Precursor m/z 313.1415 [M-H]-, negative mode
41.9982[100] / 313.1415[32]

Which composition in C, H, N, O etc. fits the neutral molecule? C15H18N6O2
Characteristic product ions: 41.9982 = cyanate
Molecular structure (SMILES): NC(=O)c1ccc(C(=O)N2CCCC(Cn3ccnn3)C2)nc1
Instrument: Orbitrap ID-X
Which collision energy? merged NCE 20/30/60
